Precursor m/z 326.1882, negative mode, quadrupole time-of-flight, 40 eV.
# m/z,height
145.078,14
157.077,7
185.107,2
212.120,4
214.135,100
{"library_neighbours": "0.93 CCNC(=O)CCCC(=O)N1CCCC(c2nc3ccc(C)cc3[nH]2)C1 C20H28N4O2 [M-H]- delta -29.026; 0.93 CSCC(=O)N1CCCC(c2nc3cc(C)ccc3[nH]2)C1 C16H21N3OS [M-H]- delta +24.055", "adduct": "[M-H]-", "candidate_formulas": "C19H25N3O2 (+2.4 ppm), C18H30ClNO2 (-3.1 ppm), C13H27F2N3O4 (-4.5 ppm), C16H29N3O2S (-7.9 ppm), C16H26F5N (-9.4 ppm); 29 CHNOPSFCl formulas within 10 ppm", "formula": "C19H25N3O2", "groups": "amide, methoxy, benzene ring, piperidine, imidazole", "smiles": "COC(C(=O)N1CCCC(c2nc3cc(C)ccc3[nH]2)C1)C1CC1"}
